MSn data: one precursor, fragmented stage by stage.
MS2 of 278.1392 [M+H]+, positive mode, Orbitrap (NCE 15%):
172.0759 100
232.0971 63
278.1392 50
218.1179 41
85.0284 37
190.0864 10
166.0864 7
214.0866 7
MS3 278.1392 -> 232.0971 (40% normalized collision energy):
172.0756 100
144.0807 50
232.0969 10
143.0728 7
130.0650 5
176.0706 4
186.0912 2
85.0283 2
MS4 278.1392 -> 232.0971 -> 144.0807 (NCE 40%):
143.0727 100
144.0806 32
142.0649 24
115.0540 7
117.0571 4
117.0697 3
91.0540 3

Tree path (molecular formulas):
C15H20NO4+ -(C2H6O)-> C13H14NO3+ -(C3H4O3)-> C10H10N+
- Formula: C15H19NO4
- Propose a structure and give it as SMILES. CCOC1CC1C(=O)Nc1ccc(CCC(=O)O)cc1
